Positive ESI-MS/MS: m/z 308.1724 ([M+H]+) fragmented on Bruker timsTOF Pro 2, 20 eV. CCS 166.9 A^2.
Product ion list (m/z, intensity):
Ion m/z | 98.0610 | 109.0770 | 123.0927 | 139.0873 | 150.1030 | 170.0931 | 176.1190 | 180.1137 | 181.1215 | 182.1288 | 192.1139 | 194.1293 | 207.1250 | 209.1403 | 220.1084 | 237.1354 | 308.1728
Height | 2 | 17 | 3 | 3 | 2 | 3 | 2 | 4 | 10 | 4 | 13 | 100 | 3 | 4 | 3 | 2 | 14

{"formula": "C14H21N5O3", "smiles": "CCn1cc(C2CN(Cc3nc(COC)no3)CCO2)cn1"}
